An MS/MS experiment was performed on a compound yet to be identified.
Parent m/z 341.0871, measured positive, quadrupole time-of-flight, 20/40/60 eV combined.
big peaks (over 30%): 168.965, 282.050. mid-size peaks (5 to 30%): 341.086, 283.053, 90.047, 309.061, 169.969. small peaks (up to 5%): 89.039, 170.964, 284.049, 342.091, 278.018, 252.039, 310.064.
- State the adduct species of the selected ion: [M+H]+
- What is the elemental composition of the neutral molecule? C15H21BrN2O2
- Functional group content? amide; methoxy; tertiary amine; benzene ring; pyrrolidine; aryl bromide
- Structure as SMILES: CNC(=O)C1(COC)CCCN1Cc1cccc(Br)c1
- Can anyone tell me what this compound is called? 1-[(3-bromophenyl)methyl]-2-(methoxymethyl)-N-methylpyrrolidine-2-carboxamide
